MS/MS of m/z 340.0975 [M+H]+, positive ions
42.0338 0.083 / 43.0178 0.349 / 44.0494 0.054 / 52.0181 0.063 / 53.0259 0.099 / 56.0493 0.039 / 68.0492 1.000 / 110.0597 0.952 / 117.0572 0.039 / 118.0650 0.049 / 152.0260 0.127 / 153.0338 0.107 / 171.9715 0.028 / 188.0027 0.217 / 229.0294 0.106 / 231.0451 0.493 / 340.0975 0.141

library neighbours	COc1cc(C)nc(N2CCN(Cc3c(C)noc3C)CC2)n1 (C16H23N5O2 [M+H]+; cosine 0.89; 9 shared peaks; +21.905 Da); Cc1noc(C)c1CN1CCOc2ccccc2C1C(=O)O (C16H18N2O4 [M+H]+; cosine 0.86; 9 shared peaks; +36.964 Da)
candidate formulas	C16H19Cl2N3O (-0.9 ppm), C10H16F2N5O4P (-1.7 ppm), C14H17N3O5S (+3.9 ppm), C17H14ClN5O (+4.5 ppm); 42 CHNOPSFCl formulas within 5 ppm
formula	C16H19Cl2N3O
precursor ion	C16H20Cl2N3O+
fragments	231.0451 C10H13Cl2N2+; 110.0597 C6H8NO+; 68.0492 C4H6N+
groups	tertiary amine; aniline nitrogen; benzene ring; piperazine; aryl chloride
smiles	Cc1noc(C)c1CN1CCN(c2cccc(Cl)c2Cl)CC1
instrument	Orbitrap ID-X, MSn scans merged into one pseudo-MS2
collision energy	stepped or merged NCE 20/30/40/60
